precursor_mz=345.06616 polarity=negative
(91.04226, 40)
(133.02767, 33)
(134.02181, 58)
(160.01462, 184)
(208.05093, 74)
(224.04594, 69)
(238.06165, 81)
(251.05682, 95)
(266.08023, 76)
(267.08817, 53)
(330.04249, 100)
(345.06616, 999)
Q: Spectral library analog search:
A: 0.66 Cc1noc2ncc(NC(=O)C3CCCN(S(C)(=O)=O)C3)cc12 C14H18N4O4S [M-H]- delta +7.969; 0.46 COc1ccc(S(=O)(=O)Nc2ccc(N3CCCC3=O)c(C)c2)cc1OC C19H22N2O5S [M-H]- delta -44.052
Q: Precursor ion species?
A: [M-H]-
Q: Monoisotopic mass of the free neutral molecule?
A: 346.0736
Q: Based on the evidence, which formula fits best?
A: C15H14N4O4S
Q: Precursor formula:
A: C15H13N4O4S-
Q: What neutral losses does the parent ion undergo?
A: CH3 (a methyl radical) to 330.04249
Q: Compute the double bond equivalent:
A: 11
Q: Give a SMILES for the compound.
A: Cc1noc2ncc(NC(=O)c3cccc(NS(C)(=O)=O)c3)cc12
Q: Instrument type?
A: Orbitrap ID-X
Q: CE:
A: NCE 20/30/45/60 merged
